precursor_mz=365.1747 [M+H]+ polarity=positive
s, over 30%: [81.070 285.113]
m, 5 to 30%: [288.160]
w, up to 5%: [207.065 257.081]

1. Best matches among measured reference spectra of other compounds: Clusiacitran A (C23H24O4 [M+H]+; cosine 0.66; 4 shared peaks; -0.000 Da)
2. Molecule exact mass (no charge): 364.1675
3. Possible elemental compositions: C23H24O4 (-0.1 ppm), C13H28ClF3N4S (-0.3 ppm), C11H24F4N6OS (+1.6 ppm), C16H21F5N4 (-3.3 ppm); 36 CHNOPSFCl formulas within 5 ppm
4. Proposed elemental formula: C23H24O4
5. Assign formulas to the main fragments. 285.113 C17H17O4+; 257.081 C15H13O4+; 81.070 C6H9+
6. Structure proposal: CC12CCC3C1C(c1c(cc(O)c(C(=O)c4ccccc4)c1O)O2)C3(C)C
7. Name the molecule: Clusiacyclol A
8. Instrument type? Orbitrap ID-X
9. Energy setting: NCE 20
